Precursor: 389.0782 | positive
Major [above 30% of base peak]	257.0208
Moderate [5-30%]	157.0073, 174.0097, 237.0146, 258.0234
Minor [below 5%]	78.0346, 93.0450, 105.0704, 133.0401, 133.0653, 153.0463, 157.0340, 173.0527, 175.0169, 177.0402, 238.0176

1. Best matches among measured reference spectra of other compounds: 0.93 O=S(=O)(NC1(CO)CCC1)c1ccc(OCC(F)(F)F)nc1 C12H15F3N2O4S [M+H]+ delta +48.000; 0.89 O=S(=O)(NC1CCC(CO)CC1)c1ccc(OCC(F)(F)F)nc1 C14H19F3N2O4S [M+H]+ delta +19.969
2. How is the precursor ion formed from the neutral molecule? [M+H]+
3. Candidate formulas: C18H13FN2O7 (+0.6 ppm), C15H18Cl2N4O4 (+1.1 ppm), C16H15F3N2O4S (+1.2 ppm), C17H6F2N10 (-9.2 ppm); 211 CHNOPSFCl formulas within 10 ppm
4. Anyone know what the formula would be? C16H15F3N2O4S
5. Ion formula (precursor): C16H16F3N2O4S+
6. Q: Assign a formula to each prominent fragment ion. 174.0097 C5H6N2O3S+, 133.0653 C9H9O+
7. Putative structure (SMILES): O=S(=O)(NC1CCOc2ccccc21)c1ccc(OCC(F)(F)F)nc1
8. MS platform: Bruker timsTOF Pro 2
9. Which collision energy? 40 eV
10. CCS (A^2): 177.0
